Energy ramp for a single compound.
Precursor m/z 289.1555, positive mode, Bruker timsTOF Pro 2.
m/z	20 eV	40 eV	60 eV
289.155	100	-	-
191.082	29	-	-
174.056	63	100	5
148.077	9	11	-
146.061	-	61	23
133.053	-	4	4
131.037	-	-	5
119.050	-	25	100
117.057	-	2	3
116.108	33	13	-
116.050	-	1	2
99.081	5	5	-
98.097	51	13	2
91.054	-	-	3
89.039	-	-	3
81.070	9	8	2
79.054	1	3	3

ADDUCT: [M+H]+
FRAGMENTS: 191.082 C10H11N2O2+; 174.056 C10H8NO2+; 148.077 C9H10NO+; 146.061 C9H8NO+; 116.108 C6H14NO+; 98.097 C6H12N+
FORMULA: C16H20N2O3
SMILES: COc1ccc2[nH]c(C(=O)NC3CCOC3(C)C)cc2c1
